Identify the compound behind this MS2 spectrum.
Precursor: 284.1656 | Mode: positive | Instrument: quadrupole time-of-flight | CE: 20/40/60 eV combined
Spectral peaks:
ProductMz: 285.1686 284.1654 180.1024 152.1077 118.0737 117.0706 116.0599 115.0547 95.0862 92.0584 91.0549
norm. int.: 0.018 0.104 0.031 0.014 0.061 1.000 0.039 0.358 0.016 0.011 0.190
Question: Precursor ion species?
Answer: [M+H]+
Question: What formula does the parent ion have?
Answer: C18H22NO2+
Question: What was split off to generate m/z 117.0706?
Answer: C9H13NO2
Question: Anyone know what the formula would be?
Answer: C18H21NO2
Question: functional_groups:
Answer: imide, benzene ring
Question: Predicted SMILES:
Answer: O=C1CC2(CCCCC2)C(=O)N1CC=Cc1ccccc1
